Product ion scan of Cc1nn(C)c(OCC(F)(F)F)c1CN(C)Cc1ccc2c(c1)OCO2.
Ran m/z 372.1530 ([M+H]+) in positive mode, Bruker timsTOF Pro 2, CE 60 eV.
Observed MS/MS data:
81.045	5	C4H5N2+
95.061	31	C5H7N2+
96.045	7	C5H6NO+
123.056	100	C6H7N2O+
124.063	77	C6H8N2O+
135.045	3
207.074	17	C8H10F3N2O+
CCS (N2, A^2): 180.3
